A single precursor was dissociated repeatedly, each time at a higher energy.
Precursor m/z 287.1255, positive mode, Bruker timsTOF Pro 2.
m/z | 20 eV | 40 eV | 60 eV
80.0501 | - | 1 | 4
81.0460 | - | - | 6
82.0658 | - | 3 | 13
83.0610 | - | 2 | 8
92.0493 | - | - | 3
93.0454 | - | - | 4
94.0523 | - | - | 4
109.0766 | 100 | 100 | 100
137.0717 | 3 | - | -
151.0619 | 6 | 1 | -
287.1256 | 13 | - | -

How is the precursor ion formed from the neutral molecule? [M+H]+. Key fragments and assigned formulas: 109.0766 C6H9N2+. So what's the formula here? C13H14N6O2. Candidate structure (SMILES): COc1cnc(-c2noc(C(C)c3cnn(C)c3)n2)cn1.
